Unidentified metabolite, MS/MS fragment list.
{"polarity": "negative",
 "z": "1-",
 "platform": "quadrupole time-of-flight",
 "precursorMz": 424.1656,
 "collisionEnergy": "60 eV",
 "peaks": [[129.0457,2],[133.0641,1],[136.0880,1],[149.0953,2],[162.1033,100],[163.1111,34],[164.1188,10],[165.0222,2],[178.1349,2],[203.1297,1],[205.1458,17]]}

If [M-H]- is correct, the neutral compound is 424.1656 + 1.0073 = 425.1729 Da.
Candidates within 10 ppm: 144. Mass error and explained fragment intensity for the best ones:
C20H24N7O2P -0.1 ppm, 100%
C21H24ClN7O -0.5 ppm, 100%
C21H23F4N3O2 +0.6 ppm, 100%
C21H32ClN3S2 +0.6 ppm, 100%
C18H27N5O5S -1.0 ppm, 100%
In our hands C21H24ClN7O and C20H24N7O2P covered the product ions equally; we went with C21H24ClN7O (-0.5 ppm, RDBE 13).
Reading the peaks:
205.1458 C11H17N4-, loss of C10H6ClN3O
164.1188 C9H14N3-, loss of C12H9ClN4O
162.1033 C9H12N3-, loss of C12H11ClN4O
Annotation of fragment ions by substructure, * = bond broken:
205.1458 *N1CCn2c(C3CCCC3)nnc2C1C
Verdict: CC1c2nnc(C3CCCC3)n2CCN1C(=O)Nc1cnn(-c2ccccc2Cl)c1 (formula C21H24ClN7O).
